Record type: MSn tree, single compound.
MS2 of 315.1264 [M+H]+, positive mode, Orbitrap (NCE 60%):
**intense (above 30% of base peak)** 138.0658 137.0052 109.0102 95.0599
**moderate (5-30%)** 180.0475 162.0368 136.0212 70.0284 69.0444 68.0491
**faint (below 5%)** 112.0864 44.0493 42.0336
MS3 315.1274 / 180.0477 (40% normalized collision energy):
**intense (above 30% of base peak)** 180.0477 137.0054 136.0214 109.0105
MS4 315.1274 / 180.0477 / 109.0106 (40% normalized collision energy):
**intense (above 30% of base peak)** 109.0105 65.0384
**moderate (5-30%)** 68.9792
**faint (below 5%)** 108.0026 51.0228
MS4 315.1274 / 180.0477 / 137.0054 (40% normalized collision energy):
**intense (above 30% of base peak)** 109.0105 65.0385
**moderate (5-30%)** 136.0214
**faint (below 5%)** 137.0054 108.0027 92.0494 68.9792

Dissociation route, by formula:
C16H19N4OS+, minus C7H9N3 gives C9H10NOS+, minus C3H5NO gives C6H5S+
C16H19N4OS+, minus C7H9N3 gives C9H10NOS+, minus C2H5N gives C7H5OS+
1. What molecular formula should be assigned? C16H18N4OS
2. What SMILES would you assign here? O=C(CC(c1ccsc1)n1cccc1)NCCn1cccn1
